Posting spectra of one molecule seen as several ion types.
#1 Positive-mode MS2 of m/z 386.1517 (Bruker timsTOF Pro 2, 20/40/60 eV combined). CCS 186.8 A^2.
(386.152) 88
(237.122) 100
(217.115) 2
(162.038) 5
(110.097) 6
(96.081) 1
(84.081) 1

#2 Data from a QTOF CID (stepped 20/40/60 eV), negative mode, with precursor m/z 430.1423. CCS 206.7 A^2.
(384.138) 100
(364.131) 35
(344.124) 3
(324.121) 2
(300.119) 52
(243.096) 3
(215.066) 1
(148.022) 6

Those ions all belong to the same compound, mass 385.1444 from 386.1517 as [M+H]+; 385.1441 from 430.1423 as [M+HCOO]-.
Molecular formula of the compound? C18H22F3N3OS
Fragment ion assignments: from the [M+HCOO]- precursor, 384.138 C18H21F3N3OS-, 364.131 C18H20F2N3OS-
Top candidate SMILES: Cc1ccc2sc(CN3CCCC(CNC(=O)CC(F)(F)F)C3)nc2c1
